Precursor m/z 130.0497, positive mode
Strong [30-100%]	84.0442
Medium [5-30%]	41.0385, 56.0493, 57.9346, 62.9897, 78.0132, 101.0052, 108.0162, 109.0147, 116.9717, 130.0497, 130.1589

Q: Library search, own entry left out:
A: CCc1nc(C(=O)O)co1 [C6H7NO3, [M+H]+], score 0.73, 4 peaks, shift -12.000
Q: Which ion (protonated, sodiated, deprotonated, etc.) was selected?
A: [M+H-H2O]+
Q: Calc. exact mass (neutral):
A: 147.0532
Q: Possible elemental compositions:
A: C5H9NO4 (-1.2 ppm)
Q: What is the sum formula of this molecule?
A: C5H9NO4
Q: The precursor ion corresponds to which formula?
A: C5H8NO3+
Q: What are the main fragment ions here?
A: 84.0442 C4H6NO+, 56.0493 C3H6N+, 41.0385 C3H5+
Q: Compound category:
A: Carboxylic acids and derivatives / Amino acids, peptides, and analogues
Q: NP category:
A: Amino acids and Peptides; Small peptides; Aminoacids
Q: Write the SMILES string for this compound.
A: NC(CCC(=O)O)C(=O)O
Q: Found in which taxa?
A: Caenorhabditis elegans, Pisum sativum and others
Q: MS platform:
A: Orbitrap ID-X
Q: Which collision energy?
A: NCE 20/30/60 merged
